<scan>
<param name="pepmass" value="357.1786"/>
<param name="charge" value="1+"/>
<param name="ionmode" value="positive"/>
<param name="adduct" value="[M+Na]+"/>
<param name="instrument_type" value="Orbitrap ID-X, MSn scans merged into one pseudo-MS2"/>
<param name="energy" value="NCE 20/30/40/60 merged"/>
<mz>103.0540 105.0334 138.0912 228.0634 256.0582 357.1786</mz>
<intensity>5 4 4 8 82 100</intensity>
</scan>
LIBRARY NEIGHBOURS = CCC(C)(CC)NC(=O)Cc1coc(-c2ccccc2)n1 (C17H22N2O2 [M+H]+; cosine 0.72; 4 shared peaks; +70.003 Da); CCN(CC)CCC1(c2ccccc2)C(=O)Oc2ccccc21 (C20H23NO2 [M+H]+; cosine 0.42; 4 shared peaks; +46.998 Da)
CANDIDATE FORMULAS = C18H26N2O4 (+0.4 ppm), C18H32ClFS (-1.0 ppm), C15H27FN2O5 (-3.1 ppm), C19H27FN2S (+4.4 ppm), C11H23FN8O3 (+5.0 ppm); 14 CHNOPSFCl formulas within 5 ppm
FORMULA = C18H26N2O4
FRAGMENTS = 256.0582 C12H11NNaO4+, 228.0634 C11H11NNaO3+, 138.0912 C8H12NO+
DIAGNOSTIC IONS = 105.0334 = benzoyl
RDBE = 7
CLASS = Organic acids and derivatives > Carboxylic acids and derivatives > Amino acids, peptides, and analogues
SMILES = CCCN(CCC)C(=O)C(CCC(=O)O)NC(=O)c1ccccc1
NAME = proglumide
